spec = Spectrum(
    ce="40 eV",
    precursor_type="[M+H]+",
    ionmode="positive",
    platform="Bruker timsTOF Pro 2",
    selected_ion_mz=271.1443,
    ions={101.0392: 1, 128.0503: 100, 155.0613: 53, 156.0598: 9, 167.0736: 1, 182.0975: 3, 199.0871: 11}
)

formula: C16H18N2O2
smiles: n1ccc2ccccc2c1C(=O)N1CCOCC1(C)C
